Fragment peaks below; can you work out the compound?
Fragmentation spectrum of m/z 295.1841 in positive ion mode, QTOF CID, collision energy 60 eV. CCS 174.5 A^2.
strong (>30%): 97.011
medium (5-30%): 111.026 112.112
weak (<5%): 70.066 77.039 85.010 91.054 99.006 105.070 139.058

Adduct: [M+H]+
Neutral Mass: 294.1766
Precursor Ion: C16H27N2OS+
Formula: C16H26N2OS
Rdbe: 5
Groups: amide, tertiary amine, piperidine, thiophene
Name: N-[2-methyl-1-(thiophen-2-yl)propyl]-2-(4-methylpiperidin-1-yl)acetamide
Smiles: C(C(=O)NC(c1cccs1)C(C)C)N1CCC(C)CC1
